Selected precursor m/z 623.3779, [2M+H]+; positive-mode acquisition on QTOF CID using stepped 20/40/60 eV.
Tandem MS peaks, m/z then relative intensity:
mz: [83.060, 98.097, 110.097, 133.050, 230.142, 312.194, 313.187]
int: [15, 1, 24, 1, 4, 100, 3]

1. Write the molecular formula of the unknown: C16H21N7
2. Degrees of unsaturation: 10
3. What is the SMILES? CN1CCCC(CNc2nccnc2C#N)C1c1cncn1C
4. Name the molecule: 3-({[(2R,3S)-1-methyl-2-(1-methyl-1H-imidazol-5-yl)piperidin-3-yl]methyl}amino)pyrazine-2-carbonitrile
